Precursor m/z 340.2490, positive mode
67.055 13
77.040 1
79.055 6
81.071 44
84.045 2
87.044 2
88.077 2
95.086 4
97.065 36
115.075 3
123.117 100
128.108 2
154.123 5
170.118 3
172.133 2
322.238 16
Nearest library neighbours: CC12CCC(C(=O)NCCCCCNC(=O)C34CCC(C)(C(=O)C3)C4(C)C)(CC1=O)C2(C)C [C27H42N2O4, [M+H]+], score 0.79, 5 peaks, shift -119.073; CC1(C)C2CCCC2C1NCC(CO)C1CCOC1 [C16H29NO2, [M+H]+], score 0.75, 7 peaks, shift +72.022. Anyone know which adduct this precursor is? [M+H]+. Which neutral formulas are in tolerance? C20H29N5 (-1.7 ppm), C19H33NO4 (+2.3 ppm), C14H34ClN5O2 (+4.8 ppm), C19H34ClN3 (-7.1 ppm); 14 CHNOPSFCl formulas within 10 ppm. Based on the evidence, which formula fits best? C19H33NO4. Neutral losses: H2O (water) to 322.238. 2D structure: CC1CN(C(=O)C(C)(C)C2CCC(O)CC2)CC2(CCCOC2)O1. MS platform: Bruker timsTOF Pro 2. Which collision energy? 40 eV. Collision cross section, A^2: 182.2.
